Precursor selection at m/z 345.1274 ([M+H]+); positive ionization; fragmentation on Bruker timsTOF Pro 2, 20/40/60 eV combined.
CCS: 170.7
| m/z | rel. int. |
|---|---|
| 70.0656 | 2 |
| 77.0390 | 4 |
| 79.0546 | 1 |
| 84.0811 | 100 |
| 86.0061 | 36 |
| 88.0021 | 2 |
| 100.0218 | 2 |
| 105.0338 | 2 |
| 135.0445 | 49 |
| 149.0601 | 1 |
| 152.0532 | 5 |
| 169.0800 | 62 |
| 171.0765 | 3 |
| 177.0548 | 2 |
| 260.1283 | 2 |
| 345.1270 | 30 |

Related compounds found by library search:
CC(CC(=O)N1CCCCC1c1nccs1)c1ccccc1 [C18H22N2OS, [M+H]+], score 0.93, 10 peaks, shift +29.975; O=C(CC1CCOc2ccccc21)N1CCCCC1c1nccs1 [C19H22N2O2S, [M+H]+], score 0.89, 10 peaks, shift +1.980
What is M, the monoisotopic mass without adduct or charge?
344.1195
Give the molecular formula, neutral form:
C18H20N2O3S
Give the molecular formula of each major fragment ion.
169.0800 C8H13N2S+, 152.0532 C8H10NS+, 135.0445 C8H7O2+, 86.0061 C3H4NS+, 84.0811 C5H10N+
Can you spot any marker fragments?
135.0445 = methylenedioxybenzyl or methoxybenzoyl; 84.0811 = tetrahydropyridinium (piperidine type); 77.0390 = phenyl
From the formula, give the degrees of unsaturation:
10
Please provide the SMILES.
O=C(CCc1ccc2c(c1)OCO2)N1CCCCC1c1nccs1
